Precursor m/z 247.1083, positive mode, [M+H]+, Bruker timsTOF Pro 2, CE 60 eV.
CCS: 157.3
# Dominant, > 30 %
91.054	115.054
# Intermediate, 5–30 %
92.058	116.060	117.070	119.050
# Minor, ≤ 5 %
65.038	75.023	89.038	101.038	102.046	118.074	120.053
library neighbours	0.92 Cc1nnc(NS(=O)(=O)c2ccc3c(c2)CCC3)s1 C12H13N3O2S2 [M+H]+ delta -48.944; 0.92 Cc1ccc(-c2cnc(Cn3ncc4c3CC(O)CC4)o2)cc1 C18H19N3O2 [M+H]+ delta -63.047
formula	C13H14N2O3
fragments	91.054 C7H7+
smiles	Cc1ccc(-c2cnc(CNC(=O)CO)o2)cc1
